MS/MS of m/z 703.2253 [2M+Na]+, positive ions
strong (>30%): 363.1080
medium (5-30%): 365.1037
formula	C16H21ClN2O4
fragments	363.1080 C16H21ClN2NaO4+
instrument	Bruker timsTOF Pro 2
collision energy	20 eV
ccs	252.5
